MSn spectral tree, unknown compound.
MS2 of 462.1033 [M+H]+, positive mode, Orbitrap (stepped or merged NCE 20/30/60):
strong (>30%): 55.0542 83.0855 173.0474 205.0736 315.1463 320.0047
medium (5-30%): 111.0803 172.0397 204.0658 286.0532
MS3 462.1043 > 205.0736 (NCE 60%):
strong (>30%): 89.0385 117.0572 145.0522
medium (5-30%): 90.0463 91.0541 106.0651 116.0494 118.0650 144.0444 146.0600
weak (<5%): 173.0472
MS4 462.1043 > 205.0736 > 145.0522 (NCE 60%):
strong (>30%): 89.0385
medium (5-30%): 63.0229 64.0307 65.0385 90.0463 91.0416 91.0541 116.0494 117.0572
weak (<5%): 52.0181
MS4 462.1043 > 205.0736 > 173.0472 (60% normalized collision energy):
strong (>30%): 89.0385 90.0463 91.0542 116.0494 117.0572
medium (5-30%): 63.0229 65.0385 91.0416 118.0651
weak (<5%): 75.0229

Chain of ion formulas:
C22H24NO6S2+ -(C11H13O3S2)-> C11H11NO3+ -(C2H4O2)-> C9H7NO+
C22H24NO6S2+ -(C11H13O3S2)-> C11H11NO3+ -(CH4O)-> C10H7NO2+
1. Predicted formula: C22H23NO6S2
2. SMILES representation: COC(=O)c1c(C)oc2ccc(N(C(=O)C3CCCCC3)S(=O)(=O)c3cccs3)cc12
3. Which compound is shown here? methyl 5-[(cyclohexylcarbonyl)(2-thienylsulfonyl)amino]-2-methyl-1-benzofuran-3-carboxylate
